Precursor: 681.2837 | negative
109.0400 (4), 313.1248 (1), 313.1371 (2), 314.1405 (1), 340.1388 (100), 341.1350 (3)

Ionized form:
[2M-H]-
What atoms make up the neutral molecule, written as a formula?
C15H18F3N5O
Annotated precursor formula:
C30H35F6N10O2-
Determine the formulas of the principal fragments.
340.1388 C15H17F3N5O-, 109.0400 C5H5N2O-
Give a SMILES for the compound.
c1(CN2CCCC(c3cc(C(F)(F)F)[nH]n3)C2)nnc(C2CC2)o1
Which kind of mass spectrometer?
Bruker timsTOF Pro 2
Which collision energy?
40 eV
CCS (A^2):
243.7
